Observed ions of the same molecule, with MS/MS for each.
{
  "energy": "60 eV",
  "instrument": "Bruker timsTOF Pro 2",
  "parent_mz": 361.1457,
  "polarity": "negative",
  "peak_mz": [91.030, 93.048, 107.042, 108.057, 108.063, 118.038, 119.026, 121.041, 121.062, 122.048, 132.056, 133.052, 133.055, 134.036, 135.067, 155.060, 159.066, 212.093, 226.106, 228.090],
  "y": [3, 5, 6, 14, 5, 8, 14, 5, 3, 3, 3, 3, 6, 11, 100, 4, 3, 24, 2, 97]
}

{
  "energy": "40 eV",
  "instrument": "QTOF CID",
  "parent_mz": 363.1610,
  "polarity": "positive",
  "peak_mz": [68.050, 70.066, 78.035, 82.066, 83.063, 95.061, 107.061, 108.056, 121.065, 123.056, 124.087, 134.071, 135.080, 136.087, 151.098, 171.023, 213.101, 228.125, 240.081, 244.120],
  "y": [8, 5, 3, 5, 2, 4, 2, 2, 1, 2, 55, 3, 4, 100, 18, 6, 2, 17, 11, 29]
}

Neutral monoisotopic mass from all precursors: 362.1530 from 361.1457 as [M-H]-, 362.1537 from 363.1610 as [M+H]+.
Question: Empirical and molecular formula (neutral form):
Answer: C16H22N6O2S
Question: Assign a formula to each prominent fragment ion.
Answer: from the [M+H]+ precursor, 240.081 C10H14N3O2S+; 228.125 C12H14N5+; 151.098 C7H11N4+; 136.087 C7H10N3+; 124.087 C6H10N3+
Question: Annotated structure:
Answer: Cn1c(CNc2ccc(S(=O)(=O)N3CCCC3)cn2)nnc1C1CC1
